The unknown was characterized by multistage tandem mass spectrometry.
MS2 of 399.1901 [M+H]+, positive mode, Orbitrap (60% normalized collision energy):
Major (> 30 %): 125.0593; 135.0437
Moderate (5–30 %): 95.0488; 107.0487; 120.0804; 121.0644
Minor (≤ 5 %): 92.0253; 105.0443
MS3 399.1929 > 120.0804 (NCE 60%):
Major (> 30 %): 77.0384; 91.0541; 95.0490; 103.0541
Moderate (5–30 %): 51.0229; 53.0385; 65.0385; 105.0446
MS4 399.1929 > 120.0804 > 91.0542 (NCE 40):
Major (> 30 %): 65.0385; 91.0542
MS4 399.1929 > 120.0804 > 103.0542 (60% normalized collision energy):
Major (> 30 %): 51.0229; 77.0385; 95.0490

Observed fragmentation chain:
C22H27N2O5+ -(C14H17NO5)-> C8H10N+ -(CH3N)-> C7H7+
C22H27N2O5+ -(C14H17NO5)-> C8H10N+ -(H3N)-> C8H7+
formula	C22H26N2O5
smiles	COC(=O)C(Cc1ccccc1)NC(=O)CCCNC(=O)c1cccc(OC)c1
